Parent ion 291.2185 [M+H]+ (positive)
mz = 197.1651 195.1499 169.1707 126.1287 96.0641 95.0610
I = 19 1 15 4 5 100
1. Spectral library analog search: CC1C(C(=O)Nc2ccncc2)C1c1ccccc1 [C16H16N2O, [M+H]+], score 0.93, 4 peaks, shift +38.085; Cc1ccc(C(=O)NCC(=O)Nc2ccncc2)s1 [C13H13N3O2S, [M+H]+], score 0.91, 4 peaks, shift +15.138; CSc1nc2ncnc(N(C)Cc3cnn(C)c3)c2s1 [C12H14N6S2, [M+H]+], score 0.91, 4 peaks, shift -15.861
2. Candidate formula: C16H26N4O
3. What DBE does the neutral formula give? 6
4. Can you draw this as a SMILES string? Cc1n[nH]cc1CN1CCNC(=O)C1CC1CCCCC1
5. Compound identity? 3-(cyclohexylmethyl)-4-[(3-methyl-1H-pyrazol-4-yl)methyl]piperazin-2-one
6. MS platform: Bruker timsTOF Pro 2
7. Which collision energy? 20/40/60 eV combined
8. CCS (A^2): 170.9
